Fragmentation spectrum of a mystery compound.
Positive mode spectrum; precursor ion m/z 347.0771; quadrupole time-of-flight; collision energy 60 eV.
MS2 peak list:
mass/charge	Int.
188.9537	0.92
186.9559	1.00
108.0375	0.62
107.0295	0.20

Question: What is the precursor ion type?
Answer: [M+H]+
Question: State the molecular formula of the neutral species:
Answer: C14H20BrFN2O2
Question: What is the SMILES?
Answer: CC(C)NC(=O)CN(CCO)Cc1cc(Br)ccc1F
